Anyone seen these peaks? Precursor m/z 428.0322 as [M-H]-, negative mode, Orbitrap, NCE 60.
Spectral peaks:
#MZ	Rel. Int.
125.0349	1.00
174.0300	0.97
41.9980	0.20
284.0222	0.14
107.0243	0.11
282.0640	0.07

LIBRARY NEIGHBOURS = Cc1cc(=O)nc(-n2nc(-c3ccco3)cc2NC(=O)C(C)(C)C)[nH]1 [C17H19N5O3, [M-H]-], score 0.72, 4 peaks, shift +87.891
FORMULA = C19H13Cl2N5O3
SMILES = o1cccc1-c1cc(NC(=O)c2ccc(Cl)cc2Cl)n(-c2nc(=O)cc(C)[nH]2)n1
